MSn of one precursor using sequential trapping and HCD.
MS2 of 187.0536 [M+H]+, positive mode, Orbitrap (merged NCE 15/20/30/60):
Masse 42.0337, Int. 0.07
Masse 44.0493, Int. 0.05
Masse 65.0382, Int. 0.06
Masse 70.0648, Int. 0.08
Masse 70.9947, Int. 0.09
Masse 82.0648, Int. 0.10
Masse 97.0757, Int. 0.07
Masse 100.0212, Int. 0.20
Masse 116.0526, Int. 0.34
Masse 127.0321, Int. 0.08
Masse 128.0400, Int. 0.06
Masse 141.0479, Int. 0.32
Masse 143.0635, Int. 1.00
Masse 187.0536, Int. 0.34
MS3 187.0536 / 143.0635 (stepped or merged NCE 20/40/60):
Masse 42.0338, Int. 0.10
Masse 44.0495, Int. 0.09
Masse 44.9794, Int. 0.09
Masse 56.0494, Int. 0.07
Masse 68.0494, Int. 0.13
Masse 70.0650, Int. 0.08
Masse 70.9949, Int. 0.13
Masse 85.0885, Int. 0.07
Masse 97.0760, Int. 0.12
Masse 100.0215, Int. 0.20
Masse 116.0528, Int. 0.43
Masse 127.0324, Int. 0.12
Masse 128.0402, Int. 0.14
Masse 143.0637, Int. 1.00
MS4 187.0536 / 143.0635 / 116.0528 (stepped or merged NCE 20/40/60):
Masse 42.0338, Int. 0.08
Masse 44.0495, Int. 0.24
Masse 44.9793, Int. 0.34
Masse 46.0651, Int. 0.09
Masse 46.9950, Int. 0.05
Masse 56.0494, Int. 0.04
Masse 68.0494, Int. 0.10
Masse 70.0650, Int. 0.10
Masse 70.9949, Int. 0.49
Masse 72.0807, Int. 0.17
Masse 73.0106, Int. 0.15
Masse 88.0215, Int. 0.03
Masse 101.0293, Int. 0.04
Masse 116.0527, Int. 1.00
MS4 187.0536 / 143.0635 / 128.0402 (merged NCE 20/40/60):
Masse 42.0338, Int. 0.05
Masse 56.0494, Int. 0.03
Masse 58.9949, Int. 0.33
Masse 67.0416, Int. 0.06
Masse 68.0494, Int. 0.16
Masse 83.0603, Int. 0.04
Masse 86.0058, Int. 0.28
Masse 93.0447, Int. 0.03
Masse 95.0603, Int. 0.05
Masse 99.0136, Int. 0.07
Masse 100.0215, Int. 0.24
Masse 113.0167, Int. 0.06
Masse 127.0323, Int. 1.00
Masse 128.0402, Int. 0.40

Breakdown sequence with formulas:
C7H11N2O2S+, minus CO2 gives C6H11N2S+, minus CHN gives C5H10NS+
C7H11N2O2S+, minus CO2 gives C6H11N2S+, minus CH3 gives C5H8N2S+
Formula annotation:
C7H10N2O2S
Assigned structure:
CN(C)C(C(=O)O)c1cscn1
Library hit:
2-(dimethylamino)-2-(1,3-thiazol-4-yl)acetic acid
